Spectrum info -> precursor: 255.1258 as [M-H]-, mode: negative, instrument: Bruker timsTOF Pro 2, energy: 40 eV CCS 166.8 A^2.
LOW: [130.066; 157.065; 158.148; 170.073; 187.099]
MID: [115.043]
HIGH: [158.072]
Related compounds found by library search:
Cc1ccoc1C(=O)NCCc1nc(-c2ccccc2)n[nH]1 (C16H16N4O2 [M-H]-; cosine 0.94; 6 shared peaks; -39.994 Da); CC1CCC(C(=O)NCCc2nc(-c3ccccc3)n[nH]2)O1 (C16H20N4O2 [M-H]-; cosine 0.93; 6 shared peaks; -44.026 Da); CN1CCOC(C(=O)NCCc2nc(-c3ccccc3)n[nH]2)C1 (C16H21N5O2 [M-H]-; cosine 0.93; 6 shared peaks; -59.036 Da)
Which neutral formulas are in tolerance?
C14H16N4O (+2.6 ppm), C14H24S2 (+4.4 ppm), C8H18F2N4O3 (-6.3 ppm), C9H16F4N4 (+7.7 ppm), C7H13FN10 (+8.6 ppm); 14 CHNOPSFCl formulas within 10 ppm
Predicted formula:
C14H16N4O
Fragment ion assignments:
187.099 C10H11N4-; 170.073 C10H8N3-; 158.072 C9H8N3-
Propose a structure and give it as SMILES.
O=C(NCCc1nc(-c2ccccc2)n[nH]1)C1CC1
What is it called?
N-[2-(3-phenyl-1H-1,2,4-triazol-5-yl)ethyl]cyclopropanecarboxamide
